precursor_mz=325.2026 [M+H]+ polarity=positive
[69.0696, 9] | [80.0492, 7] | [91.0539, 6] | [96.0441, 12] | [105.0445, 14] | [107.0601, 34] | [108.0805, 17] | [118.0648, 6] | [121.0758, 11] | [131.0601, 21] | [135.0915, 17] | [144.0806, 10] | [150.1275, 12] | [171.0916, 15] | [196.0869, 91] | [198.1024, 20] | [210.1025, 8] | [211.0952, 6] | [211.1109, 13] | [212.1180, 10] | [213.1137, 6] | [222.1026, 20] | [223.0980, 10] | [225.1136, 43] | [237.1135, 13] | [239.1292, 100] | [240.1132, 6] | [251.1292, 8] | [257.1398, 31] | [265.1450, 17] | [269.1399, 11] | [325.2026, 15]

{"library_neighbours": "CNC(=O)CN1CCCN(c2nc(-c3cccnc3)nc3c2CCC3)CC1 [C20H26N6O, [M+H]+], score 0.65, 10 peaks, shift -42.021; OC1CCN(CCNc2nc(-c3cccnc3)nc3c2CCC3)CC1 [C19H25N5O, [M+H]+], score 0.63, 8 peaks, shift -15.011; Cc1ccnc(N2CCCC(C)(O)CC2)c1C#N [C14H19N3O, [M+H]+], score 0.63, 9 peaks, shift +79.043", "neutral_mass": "324.1950", "candidate_formulas": "C19H24N4O (+1.0 ppm), C16H25FN4O2 (-2.6 ppm), C17H29N2O2P (-4.1 ppm), C18H29ClN2O (-4.7 ppm), C14H24F4N4 (+5.0 ppm); 12 CHNOPSFCl formulas within 5 ppm", "formula": "C19H24N4O", "smiles": "CC(C)C1CN(c2nc(-c3ccccn3)nc3c2CCC3)CCO1", "name": "2-(propan-2-yl)-4-[2-(pyridin-2-yl)-5H,6H,7H-cyclopenta[d]pyrimidin-4-yl]morpholine", "instrument": "Orbitrap ID-X", "collision_energy": "NCE 60%"}
